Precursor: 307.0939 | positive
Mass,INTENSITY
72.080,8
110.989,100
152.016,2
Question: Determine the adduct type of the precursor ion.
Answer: [M+H]+
Question: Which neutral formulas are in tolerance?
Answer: C11H15FN2O7 (+1.0 ppm), C15H18N2OS2 (+1.9 ppm), C9H20FO8P (-4.4 ppm); 34 CHNOPSFCl formulas within 5 ppm
Question: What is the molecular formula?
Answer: C15H18N2OS2
Question: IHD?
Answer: 8
Question: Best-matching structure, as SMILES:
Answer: O=C(NCC(c1ccsc1)N1CCCC1)c1cccs1
Question: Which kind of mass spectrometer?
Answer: Orbitrap ID-X
Question: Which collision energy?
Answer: 60% (normalized)
